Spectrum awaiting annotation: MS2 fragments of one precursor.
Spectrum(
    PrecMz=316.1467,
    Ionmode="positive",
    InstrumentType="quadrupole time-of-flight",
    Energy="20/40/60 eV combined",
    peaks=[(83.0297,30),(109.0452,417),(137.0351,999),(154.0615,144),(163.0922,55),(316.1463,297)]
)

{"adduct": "[M+H]+", "formula": "C17H18FN3O2", "smiles": "O=C(NCC1(c2cccc(F)c2)CCC1)c1cc2n(n1)CCO2", "name": "N-{[1-(3-fluorophenyl)cyclobutyl]methyl}-2H,3H-pyrazolo[3,2-b][1,3]oxazole-6-carboxamide"}
